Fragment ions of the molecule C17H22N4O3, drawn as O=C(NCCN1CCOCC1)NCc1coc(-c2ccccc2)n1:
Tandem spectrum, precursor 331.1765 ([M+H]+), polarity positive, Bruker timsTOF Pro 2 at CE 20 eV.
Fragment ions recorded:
114.092: 43; 131.118: 165; 157.098: 1000; 158.061: 83; 175.087: 217; 244.108: 135; 331.177: 342.
Ion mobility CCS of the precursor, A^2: 180.0
